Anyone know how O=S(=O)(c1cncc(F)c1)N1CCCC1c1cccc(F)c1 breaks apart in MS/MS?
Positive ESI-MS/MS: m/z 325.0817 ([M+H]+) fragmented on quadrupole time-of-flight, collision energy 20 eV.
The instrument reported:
162.0024(61) | 164.0877(999) | 325.0825(321)
